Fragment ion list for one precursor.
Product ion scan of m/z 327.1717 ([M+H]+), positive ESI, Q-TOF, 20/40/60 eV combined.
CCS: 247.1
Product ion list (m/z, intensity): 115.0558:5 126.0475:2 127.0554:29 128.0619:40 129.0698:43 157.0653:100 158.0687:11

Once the [M+H]+ adduct is accounted for, M = 327.1717 - 1.0073 = 326.1644 Da.
Accurate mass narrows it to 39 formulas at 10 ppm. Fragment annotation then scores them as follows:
C12H22N8OS +2.1 ppm, 100%
C19H22N2O3 +4.2 ppm, 100%
C13H23N6O2P +7.4 ppm, 100%
C12H19FN8O2 +9.0 ppm, 100%
Rather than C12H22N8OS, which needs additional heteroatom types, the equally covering C19H22N2O3 is selected (+4.2 ppm, RDBE 10).
Working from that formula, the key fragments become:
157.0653 C11H9O+, loss of C8H14N2O2
129.0698 C10H9+, loss of C9H14N2O3
128.0619 C10H8+, loss of C9H15N2O3
127.0554 C10H7+, loss of C9H16N2O3
Suggested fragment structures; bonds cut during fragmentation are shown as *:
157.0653 *C(c1ccccc1)c1ccco1
Result: N-[(furan-2-yl)(phenyl)methyl]-1-propanoylpyrrolidine-3-carboxamide | C19H22N2O3 | C(NC(=O)C1CCN(C(=O)CC)C1)(c1ccccc1)c1ccco1
Can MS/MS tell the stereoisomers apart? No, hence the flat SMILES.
